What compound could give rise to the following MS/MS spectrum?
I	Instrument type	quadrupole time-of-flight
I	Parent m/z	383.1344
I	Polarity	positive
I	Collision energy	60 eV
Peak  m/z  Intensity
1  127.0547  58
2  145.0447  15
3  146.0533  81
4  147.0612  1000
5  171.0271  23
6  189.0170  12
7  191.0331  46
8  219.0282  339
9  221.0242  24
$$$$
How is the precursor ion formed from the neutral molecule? [M+H]+. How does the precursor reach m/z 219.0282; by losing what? C8H12N4. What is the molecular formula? C20H19FN4OS. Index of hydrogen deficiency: 13. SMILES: Cc1cc(C(=O)N2CCN(c3ncccn3)CC2)sc1-c1ccc(F)cc1. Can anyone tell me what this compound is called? 2-{4-[5-(4-fluorophenyl)-4-methylthiophene-2-carbonyl]piperazin-1-yl}pyrimidine.
